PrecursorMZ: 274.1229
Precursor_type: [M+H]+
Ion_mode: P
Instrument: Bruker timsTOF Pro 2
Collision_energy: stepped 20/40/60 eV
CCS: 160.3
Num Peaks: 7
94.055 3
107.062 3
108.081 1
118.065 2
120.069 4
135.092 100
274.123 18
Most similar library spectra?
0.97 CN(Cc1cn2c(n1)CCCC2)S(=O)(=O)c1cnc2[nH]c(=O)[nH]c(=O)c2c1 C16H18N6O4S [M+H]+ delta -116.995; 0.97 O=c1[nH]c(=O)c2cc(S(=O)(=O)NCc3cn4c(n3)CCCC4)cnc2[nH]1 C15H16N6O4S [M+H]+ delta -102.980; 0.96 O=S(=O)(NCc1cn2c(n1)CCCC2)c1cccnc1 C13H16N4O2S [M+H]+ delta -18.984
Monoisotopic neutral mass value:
273.1147
Elemental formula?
C11H19N3O3S
Annotate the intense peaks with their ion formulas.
135.092 C8H11N2+; 120.069 C7H8N2+; 107.062 C6H7N2+
Which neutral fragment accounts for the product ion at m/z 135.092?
C3H9NO3S
Top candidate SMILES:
COCCS(=O)(=O)NCc1cn2c(n1)CCCC2
